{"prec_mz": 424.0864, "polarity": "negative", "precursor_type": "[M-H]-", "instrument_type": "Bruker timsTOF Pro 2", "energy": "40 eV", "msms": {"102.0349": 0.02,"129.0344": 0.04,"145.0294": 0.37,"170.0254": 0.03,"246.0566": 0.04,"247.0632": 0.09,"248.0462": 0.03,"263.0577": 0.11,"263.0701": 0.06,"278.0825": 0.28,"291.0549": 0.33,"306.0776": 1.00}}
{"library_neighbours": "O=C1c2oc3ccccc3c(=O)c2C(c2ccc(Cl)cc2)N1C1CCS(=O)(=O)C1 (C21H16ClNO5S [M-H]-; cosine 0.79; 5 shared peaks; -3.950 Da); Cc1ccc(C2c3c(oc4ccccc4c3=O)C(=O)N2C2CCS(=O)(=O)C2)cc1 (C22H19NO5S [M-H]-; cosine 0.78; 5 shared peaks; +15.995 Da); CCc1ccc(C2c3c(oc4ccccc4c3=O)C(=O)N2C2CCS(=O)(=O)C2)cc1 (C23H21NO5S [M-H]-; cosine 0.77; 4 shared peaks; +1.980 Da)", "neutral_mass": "425.0933", "formula": "C22H19NO6S", "name": "2-(1,1-dioxo-1lambda6-thiolan-3-yl)-1-(3-methoxyphenyl)-1H,2H,3H,9H-chromeno[2,3-c]pyrrole-3,9-dione", "smiles": "COc1cccc(C2c3c(oc4ccccc4c3=O)C(=O)N2C2CCS(=O)(=O)C2)c1"}
